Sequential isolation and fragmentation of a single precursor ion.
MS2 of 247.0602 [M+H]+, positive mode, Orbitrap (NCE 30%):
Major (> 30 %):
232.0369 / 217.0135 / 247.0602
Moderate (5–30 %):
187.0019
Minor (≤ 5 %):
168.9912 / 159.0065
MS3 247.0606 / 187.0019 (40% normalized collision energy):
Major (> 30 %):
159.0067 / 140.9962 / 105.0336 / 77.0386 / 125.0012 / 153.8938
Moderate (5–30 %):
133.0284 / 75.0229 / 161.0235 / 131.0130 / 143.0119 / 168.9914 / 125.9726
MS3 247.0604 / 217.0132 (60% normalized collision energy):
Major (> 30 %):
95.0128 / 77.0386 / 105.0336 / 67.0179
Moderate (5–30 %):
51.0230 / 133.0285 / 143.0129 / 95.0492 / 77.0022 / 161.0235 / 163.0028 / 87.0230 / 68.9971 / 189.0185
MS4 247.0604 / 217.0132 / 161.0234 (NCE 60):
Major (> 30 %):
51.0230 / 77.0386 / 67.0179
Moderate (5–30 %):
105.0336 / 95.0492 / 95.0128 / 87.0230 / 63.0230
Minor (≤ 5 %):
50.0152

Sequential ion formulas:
C13H11O5+, minus C3H8O gives C10H3O4+
C13H11O5+, minus C2H6 gives C11H5O5+, minus C2O2 gives C9H5O3+
FORMULA: C13H10O5
CLASS: Phenylpropanoids and polyketides > Coumarins and derivatives > Furanocoumarins
NAME: Isopimpinellin
SMILES: COc1c2ccoc2c(OC)c2oc(=O)ccc12
